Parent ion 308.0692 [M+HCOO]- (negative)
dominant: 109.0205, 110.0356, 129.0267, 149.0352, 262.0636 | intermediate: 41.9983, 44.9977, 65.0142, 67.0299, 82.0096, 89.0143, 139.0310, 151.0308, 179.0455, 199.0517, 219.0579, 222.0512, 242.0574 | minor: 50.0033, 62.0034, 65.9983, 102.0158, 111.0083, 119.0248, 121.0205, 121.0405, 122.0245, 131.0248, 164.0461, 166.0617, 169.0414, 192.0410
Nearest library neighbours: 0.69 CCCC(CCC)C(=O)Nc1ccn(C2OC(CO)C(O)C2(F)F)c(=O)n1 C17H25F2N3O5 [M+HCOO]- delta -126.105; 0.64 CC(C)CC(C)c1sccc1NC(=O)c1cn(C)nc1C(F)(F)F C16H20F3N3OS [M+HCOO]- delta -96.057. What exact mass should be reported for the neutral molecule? 263.0718. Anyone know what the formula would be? C9H11F2N3O4. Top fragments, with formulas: 262.0636 C9H10F2N3O4-, 219.0579 C8H9F2N2O3-, 149.0352 C7H5N2O2-, 129.0267 C5H3F2N2-, 110.0356 C4H4N3O-, 67.0299 C3H3N2-, 65.0142 C3HN2-, 41.9983 CNO-. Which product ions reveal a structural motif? 41.9983 = cyanate. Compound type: Pyrimidine nucleosides / Pyrimidine 2-deoxyribonucleosides. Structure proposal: Nc1ccn(C2OC(CO)C(O)C2(F)F)c(=O)n1. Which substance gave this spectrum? gemcitabine. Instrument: Orbitrap ID-X, MSn scans merged into one pseudo-MS2. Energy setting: merged NCE 15/20/40/60.
